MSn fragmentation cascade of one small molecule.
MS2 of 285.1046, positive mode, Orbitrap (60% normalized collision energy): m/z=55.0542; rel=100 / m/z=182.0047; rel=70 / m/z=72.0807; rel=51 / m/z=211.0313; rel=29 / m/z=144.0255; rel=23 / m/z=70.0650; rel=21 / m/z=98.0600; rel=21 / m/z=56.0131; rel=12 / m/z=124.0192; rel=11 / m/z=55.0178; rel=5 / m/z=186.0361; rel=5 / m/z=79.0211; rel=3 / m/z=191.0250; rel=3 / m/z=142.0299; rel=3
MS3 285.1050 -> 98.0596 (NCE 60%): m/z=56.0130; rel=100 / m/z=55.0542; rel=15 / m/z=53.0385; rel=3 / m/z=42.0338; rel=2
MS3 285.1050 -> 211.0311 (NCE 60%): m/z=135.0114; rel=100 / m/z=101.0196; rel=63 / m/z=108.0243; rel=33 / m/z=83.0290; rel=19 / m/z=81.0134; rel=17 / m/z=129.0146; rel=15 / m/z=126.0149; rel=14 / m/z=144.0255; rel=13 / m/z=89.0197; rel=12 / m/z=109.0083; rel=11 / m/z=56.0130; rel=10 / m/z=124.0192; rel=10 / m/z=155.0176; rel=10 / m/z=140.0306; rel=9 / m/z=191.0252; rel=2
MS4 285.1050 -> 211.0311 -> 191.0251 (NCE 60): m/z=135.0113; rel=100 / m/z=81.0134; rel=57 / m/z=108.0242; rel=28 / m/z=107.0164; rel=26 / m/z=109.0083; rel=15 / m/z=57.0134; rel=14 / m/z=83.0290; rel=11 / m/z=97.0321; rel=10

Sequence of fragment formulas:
C13H15F2N2O3+ -(C8H7F2NO2)-> C5H8NO+
C13H15F2N2O3+ -(C4H10O)-> C9H5F2N2O2+ -(FH)-> C9H4FN2O2+
- Which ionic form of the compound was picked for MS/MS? [M+H]+
- Predicted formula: C13H14F2N2O3
- Molecular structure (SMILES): COC(=O)c1c(F)ccc(NC(=O)N2CCCC2)c1F
